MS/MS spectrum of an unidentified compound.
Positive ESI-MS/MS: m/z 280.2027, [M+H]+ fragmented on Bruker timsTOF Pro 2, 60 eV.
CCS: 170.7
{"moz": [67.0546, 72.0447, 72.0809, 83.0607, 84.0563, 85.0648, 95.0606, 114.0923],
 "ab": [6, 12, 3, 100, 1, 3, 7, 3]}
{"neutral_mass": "279.1947", "formula": "C15H25N3O2", "smiles": "O1CCC(N(C(=O)CCn2cc(C)cn2)C(C)C)CC1", "name": "3-(4-methyl-1H-pyrazol-1-yl)-N-(oxan-4-yl)-N-(propan-2-yl)propanamide"}
